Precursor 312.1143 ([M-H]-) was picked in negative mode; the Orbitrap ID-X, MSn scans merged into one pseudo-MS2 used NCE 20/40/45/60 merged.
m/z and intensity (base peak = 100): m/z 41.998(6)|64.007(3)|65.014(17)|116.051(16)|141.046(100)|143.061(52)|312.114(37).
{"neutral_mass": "313.1215", "candidate_formulas": "C20H15N3O (+0.2 ppm), C9H20FN5O4S (-1.4 ppm), C12H19N5O3S (+2.3 ppm), C10H21F2N5S2 (+3.0 ppm), C9H18ClF2N7O (-4.4 ppm); 19 CHNOPSFCl formulas within 5 ppm", "formula": "C20H15N3O", "smiles": "O=C(NN=Cc1c[nH]c2ccccc12)c1cccc2ccccc12"}
